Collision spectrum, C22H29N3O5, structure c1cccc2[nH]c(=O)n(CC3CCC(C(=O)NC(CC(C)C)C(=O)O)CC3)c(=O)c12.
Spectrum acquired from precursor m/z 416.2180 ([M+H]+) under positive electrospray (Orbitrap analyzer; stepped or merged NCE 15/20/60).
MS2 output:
- dominant (over 30%): 86.0962 [C5H12N+], 132.1018 [C6H14NO2+], 146.0236 [C8H4NO2+], 163.0501 [C8H7N2O2+], 257.1282 [C15H17N2O2+]
- intermediate (5 to 30%): 95.0852 [C7H11+], 416.2179 [C22H30N3O5+]
- minor (up to 5%): 67.0539 [C5H7+], 145.0395 [C8H5N2O+], 370.2122 [C21H28N3O3+], 398.2075 [C22H28N3O4+]
